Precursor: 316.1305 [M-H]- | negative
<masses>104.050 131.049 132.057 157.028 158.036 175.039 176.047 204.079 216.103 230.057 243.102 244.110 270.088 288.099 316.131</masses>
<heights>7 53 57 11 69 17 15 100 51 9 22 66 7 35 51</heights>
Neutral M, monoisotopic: 317.1376. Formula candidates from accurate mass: C16H19N3O4 (+0.7 ppm), C10H25Cl2N5O2 (-2.4 ppm), C15H24ClNO4 (-5.1 ppm); 42 CHNOPSFCl formulas within 10 ppm. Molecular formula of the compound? C16H19N3O4. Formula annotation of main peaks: 288.099 C14H14N3O4-, 244.110 C13H14N3O2-, 204.079 C10H10N3O2-, 158.036 C8H4N3O-, 132.057 C7H6N3-. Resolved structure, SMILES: CCOC(=O)c1cnn2ccc(NC(=O)C3CCCCO3)cc12. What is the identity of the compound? ethyl 5-(oxane-2-amido)pyrazolo[1,5-a]pyridine-3-carboxylate. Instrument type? Bruker timsTOF Pro 2. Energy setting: 40 eV. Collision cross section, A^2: 179.3.
